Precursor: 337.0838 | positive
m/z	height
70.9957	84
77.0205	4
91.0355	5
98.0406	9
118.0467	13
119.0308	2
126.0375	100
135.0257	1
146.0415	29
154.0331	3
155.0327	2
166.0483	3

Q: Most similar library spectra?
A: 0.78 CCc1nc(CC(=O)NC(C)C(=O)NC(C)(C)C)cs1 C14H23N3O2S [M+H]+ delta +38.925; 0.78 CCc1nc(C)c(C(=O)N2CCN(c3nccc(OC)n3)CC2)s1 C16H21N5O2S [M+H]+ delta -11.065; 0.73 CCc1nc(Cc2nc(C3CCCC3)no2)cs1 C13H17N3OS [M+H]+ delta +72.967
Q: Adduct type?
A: [M+H]+
Q: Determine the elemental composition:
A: C13H15F3N2O3S
Q: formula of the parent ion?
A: C13H16F3N2O3S+
Q: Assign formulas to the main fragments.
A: 146.0415 C6H6F2NO+, 126.0375 C6H8NS+, 118.0467 C5H6F2N+, 91.0355 C4H5F2+, 77.0205 C3H3F2+
Q: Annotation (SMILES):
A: CCc1nc(CC(=O)N2CCC(C(=O)O)(C(F)(F)F)C2)cs1
Q: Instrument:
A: Bruker timsTOF Pro 2
Q: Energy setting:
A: 60 eV
Q: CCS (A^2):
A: 171.2
